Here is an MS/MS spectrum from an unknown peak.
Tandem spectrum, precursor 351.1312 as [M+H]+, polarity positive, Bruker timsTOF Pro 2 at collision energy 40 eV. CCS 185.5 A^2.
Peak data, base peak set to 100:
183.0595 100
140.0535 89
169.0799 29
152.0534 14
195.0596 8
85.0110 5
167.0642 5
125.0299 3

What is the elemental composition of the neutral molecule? C16H22N4OS2. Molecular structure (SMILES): CCc1nc(CCNC(=O)N2CCC(c3nccs3)CC2)cs1.
